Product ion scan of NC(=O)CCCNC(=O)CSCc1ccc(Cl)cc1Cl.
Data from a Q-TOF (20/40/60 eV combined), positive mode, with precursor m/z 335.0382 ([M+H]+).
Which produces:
86.0603; 100 C4H8NO+
123.0001; 5 C7H4Cl+
124.0076; 2 C7H5Cl+
158.9767; 58 C7H5Cl2+
318.0118; 4 C13H14Cl2NO2S+
CCS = 167.4
